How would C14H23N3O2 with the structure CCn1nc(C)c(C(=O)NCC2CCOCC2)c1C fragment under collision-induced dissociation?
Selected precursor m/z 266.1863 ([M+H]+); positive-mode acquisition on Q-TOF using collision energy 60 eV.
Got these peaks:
Tall (>30%): m/z 97.077, 123.056
Medium (5-30%): m/z 80.050, 95.061, 109.077, 122.048, 124.100, 125.108
